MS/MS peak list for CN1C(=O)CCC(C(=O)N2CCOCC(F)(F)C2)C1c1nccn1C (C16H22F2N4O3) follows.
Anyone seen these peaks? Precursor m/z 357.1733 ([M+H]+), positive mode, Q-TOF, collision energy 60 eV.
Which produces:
dominant [>30%]: [120.0261,133.0766,161.0717]
intermediate [5-30%]: [83.0606,95.0607,121.0762,124.0878,134.0419,135.0923,138.0560,189.0665]
